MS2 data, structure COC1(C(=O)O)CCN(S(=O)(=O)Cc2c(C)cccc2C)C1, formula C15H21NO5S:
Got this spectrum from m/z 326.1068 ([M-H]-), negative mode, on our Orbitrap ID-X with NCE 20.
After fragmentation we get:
- 326.106,100 C15H20NO5S-
- 164.038,86 C5H10NO3S-
- 144.066,79 C6H10NO3-
- 282.116,73 C14H20NO3S-
